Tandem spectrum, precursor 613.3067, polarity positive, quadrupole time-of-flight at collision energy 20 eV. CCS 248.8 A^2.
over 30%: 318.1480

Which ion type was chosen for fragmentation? [2M+Na]+
Assigned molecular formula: C16H22FNO3
